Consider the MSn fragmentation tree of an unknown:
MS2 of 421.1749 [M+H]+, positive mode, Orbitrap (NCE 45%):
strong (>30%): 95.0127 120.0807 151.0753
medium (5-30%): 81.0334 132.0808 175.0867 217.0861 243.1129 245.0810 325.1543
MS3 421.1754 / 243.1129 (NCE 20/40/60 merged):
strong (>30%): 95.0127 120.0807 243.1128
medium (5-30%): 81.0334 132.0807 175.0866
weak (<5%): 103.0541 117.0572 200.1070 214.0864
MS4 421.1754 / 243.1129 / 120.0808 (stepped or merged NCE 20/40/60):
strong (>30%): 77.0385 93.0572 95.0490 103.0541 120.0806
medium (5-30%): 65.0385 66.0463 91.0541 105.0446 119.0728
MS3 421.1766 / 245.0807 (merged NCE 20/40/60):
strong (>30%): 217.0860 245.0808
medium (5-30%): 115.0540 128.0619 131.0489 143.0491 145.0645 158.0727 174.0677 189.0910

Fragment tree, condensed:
C24H25N2O5+, minus C10H10O3 gives C14H15N2O2+, minus C6H5NO2 gives C8H10N+
{"formula": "C24H24N2O5", "smiles": "COc1ccc(CC(=O)Nc2ccc3c(c2)CN(C(=O)c2ccco2)CC3)cc1OC"}
